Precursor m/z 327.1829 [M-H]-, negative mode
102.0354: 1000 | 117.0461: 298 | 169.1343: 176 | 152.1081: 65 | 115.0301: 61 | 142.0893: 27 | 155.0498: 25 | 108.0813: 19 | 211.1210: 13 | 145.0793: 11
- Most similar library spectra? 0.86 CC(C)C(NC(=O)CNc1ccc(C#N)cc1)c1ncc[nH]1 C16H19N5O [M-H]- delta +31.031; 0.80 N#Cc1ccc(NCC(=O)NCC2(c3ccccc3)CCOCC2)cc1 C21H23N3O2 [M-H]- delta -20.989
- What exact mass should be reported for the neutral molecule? 328.1899
- Which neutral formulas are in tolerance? C18H24N4O2 (+0.8 ppm), C13H24F4N4O (+4.7 ppm), C11H29FN6S2 (+6.9 ppm), C14H30ClFN2O3 (-8.3 ppm); 30 CHNOPSFCl formulas within 10 ppm
- Formula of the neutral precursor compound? C18H24N4O2
- Can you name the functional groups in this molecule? amide, aniline nitrogen, nitrile, benzene ring
- Which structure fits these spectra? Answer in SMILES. CCNC(=O)C1(NC(=O)CNc2ccc(C#N)cc2)CCCCC1
- Which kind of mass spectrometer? Bruker timsTOF Pro 2
- Which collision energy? 60 eV
- Collision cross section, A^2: 186.5
